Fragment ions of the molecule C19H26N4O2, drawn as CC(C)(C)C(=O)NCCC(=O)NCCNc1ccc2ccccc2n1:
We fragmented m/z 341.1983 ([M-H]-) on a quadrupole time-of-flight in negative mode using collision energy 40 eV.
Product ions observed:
143.0618 100
186.1037 47
100.0777 47
240.1126 14
157.0768 6
228.1149 5
169.0774 3
70.0307 2
